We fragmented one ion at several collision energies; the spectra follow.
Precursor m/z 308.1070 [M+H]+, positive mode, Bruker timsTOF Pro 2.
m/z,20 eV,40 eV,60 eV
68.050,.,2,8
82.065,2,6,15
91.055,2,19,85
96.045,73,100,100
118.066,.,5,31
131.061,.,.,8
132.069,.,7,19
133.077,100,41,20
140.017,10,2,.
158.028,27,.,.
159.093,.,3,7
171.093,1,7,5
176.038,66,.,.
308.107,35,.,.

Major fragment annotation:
133.077 C8H9N2+, 132.069 C8H8N2+, 91.055 C7H7+, 82.065 C5H8N+
Identify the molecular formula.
C14H17N3O3S
Candidate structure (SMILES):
Cc1cccc(-c2noc(CC3CNCCS3(=O)=O)n2)c1
